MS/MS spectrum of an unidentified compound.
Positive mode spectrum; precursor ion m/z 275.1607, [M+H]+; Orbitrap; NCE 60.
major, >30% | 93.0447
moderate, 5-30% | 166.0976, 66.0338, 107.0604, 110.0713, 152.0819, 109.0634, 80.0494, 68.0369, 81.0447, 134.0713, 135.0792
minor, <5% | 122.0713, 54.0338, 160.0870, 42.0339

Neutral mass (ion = [M+H]+): 275.1607 - 1.0073 = 274.1534 Da.
5 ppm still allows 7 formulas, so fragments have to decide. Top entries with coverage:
C13H26N2S2 -1.2 ppm, 25%
C8H18F4N6 +1.9 ppm, 8%
C12H22N2O5 +2.0 ppm, 25%
C13H18N6O -2.9 ppm, 100%
Anyone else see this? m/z 166.0976 fits C8H12N3O+ from C13H18N6O but nothing from C13H26N2S2.
Since C13H18N6O explains more fragment intensity than any rival, it was chosen (-2.9 ppm, RDBE 8).
Candidate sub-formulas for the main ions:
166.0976 C8H12N3O+, loss of C5H7N3
152.0819 C7H10N3O+, loss of C6H9N3
110.0713 C5H8N3+, loss of C8H11N3O
107.0604 C6H7N2+, loss of C7H12N4O
93.0447 C5H5N2+, loss of C8H14N4O
Likely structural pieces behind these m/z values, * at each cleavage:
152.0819 *N(*)c1cc(C)nc(COC)n1
107.0604 *Cc1nc(*)cc(C)n1
93.0447 *c1cc(C)nc(*)n1
Answer: C13H18N6O, COCc1nc(C)cc(N2CC(c3n[nH]c(C)n3)C2)n1
